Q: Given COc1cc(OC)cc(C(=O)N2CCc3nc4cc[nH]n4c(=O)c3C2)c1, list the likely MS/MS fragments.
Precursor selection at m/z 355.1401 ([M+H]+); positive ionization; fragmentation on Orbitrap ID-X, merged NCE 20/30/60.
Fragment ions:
+++ (above 30% of base peak): 155.0701; 165.0546 [C9H9O3+]; 174.0662 [C9H8N3O+]; 355.1397 [C18H19N4O4+]
++ (5-30%): 122.0361 [C7H6O2+]; 125.0595 [C7H9O2+]; 146.0712 [C8H8N3+]; 162.0661 [C8H8N3O+]; 182.0812 [C9H12NO3+]; 326.1134 [C17H16N3O4+]
+ (below 5%): 95.0490 [C6H7O+]; 139.0752 [C8H11O2+]
